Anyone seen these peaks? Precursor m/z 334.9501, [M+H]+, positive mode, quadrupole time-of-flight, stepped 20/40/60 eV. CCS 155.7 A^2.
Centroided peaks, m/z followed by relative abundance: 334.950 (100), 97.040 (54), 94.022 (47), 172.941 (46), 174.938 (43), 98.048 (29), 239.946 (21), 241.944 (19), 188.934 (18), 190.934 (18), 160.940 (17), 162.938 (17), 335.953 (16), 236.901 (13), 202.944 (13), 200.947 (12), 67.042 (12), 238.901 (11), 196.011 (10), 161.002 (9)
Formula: C10H8BrFN2O3S
Smiles: Cc1cc(NS(=O)(=O)c2c(F)cccc2Br)no1
Name: 2-bromo-6-fluoro-N-(5-methyl-1,2-oxazol-3-yl)benzene-1-sulfonamide
